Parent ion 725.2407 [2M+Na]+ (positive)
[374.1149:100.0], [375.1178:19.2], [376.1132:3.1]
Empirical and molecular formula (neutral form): C16H21N3O4S
Which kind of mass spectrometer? Bruker timsTOF Pro 2
Which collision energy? stepped 20/40/60 eV
CCS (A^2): 257.8
